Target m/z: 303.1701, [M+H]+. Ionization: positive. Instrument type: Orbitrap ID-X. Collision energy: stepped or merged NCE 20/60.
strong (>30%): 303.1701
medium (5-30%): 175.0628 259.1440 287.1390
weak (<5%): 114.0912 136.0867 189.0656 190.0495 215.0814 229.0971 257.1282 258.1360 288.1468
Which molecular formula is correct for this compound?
C17H22N2O3
Top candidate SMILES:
COc1cc2nccc(N3CCC(CO)CC3)c2cc1OC
Known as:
[1-(6,7-dimethoxyquinolin-4-yl)piperidin-4-yl]methanol
